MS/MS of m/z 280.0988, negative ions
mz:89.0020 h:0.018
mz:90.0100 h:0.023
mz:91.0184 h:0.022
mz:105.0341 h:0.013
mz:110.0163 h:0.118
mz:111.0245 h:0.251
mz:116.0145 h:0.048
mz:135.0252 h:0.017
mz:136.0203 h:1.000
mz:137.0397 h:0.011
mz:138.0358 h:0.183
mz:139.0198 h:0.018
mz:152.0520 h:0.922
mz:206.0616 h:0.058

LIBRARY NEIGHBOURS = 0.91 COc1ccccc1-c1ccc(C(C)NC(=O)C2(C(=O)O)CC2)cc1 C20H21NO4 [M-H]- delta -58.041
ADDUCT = [M-H]-
CANDIDATE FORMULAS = C10H21ClN3O2P (+0.3 ppm), C11H21Cl2N3O (-0.3 ppm), C14H16FNO4 (-0.9 ppm), C8H20N5O2PS (-5.2 ppm); 26 CHNOPSFCl formulas within 10 ppm
FORMULA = C14H16FNO4
SMILES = c1(F)cc(C(C)NC(=O)C2(C(=O)O)CC2)ccc1OC
INSTRUMENT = Bruker timsTOF Pro 2
COLLISION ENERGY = 60 eV
CCS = 180.6
